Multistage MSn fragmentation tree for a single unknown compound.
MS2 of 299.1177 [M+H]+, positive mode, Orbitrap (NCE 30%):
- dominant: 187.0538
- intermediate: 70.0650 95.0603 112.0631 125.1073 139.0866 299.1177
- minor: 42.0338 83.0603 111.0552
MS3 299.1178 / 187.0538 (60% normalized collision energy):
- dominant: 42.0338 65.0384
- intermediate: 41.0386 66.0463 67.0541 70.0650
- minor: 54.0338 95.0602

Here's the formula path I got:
C12H19N4O3S+, minus C5H8N2O gives C7H11N2O2S+
Question: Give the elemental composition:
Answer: C12H18N4O3S
Question: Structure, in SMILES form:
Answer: CCn1nc(C)c(S(=O)(=O)NCCc2cnoc2)c1C
